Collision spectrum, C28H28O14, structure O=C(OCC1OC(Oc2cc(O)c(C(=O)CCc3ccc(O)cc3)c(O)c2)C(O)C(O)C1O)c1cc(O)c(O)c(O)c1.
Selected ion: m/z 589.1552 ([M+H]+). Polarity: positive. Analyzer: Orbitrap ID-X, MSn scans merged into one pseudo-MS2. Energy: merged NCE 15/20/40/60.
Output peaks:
51.0229	37
77.0385	13
79.0177	42
81.0334	15
107.0490	100
127.0389	17
153.0182	98
169.0496	27
171.0290	35
275.0915	77
297.0607	24
315.0713	56
